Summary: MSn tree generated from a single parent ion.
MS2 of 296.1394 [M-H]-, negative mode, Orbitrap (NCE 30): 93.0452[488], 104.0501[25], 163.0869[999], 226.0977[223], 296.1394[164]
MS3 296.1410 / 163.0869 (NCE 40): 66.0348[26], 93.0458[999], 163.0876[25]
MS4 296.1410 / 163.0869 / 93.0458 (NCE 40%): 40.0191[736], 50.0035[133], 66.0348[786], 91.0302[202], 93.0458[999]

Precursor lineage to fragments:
C17H18N3O2-, minus C8H7NO gives C9H11N2O-, minus C4H6O gives C5H5N2-
1. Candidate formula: C17H19N3O2
2. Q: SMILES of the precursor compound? c1cnc(NC(=O)C(C)C)cc1C(=O)NCc1ccccc1
